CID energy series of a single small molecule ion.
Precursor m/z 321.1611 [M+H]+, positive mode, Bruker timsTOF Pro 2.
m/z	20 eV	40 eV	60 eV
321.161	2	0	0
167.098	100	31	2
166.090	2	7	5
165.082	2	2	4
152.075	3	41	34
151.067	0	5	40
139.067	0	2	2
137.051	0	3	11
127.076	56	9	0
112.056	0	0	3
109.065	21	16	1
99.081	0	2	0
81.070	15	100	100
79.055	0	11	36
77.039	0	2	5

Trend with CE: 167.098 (C9H12FN2+) dominant early, 81.070 (C6H9+) dominant late.
1. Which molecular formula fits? C17H21FN2O3
2. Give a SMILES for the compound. c1cc(F)cc2c1N(C(=O)C1CCC(C(=O)O)CC1)CCN2C
